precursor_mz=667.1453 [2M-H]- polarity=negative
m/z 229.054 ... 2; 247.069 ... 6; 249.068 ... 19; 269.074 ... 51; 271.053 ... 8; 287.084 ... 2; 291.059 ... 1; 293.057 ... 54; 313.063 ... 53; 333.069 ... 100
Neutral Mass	334.0765
Formula	C16H12F2N2O4
Smiles	c1c(NC(C)=O)c(F)cc(F)c1NC(=O)c1cccc(C(=O)O)c1
Instrument	Bruker timsTOF Pro 2
Collision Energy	40 eV
Ccs	247.6
